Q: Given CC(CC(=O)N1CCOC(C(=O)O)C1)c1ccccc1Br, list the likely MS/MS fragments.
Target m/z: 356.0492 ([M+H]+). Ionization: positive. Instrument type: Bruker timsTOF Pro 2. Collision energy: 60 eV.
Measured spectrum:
86.0599[273](C4H8NO+)  89.0390[109]  103.0536[115](C8H7+)  103.0726[44]  104.0631[999](C8H8+)  168.9649[151](C7H6Br+)  182.9836[95]
CCS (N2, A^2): 165.0
